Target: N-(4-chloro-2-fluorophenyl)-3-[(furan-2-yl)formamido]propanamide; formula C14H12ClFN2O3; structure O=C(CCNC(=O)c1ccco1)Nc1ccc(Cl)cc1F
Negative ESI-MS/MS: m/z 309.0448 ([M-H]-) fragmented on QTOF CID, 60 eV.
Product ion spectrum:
Tall (> 30 %): 144.002
Medium (5–30 %): 166.005
Short (≤ 5 %): 151.990
